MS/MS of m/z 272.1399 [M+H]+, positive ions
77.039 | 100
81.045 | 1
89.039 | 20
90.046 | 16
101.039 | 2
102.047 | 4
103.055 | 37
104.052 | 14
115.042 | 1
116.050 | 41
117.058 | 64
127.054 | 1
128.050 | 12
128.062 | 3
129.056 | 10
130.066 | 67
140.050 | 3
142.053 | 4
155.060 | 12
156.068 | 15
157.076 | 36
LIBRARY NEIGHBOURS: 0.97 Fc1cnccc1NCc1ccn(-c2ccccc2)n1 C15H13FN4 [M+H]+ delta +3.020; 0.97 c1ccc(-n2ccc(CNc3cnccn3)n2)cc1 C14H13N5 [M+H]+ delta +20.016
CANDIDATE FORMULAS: C8H17N9S (-0.5 ppm), C15H17N3O2 (+2.0 ppm), C12H18FN3O3 (-2.2 ppm), C11H23ClFNO3 (-8.9 ppm); 18 CHNOPSFCl formulas within 10 ppm
FORMULA: C15H17N3O2
RDBE: 9
SMILES: O=C(O)C1CCN(Cc2ccn(-c3ccccc3)n2)C1
NAME: 1-[(1-phenyl-1H-pyrazol-3-yl)methyl]pyrrolidine-3-carboxylic acid
INSTRUMENT: Bruker timsTOF Pro 2
COLLISION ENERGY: 60 eV
CCS: 165.2
